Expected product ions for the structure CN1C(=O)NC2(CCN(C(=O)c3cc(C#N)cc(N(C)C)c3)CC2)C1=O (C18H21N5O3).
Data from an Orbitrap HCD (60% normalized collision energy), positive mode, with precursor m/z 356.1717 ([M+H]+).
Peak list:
mass 42.0337, ab 30.9
mass 91.0539, ab 14.6
mass 95.0489, ab 4.1
mass 104.0492, ab 23.3
mass 105.0571, ab 3.8
mass 116.0493, ab 10.2
mass 117.0571, ab 12.4
mass 118.0649, ab 41.9
mass 128.0493, ab 12.0
mass 130.0524, ab 30.6
mass 143.0603, ab 5.1
mass 144.0680, ab 3.0
mass 145.0759, ab 100.0
mass 146.0601, ab 2.8
mass 163.0866, ab 53.4
mass 173.0711, ab 21.5
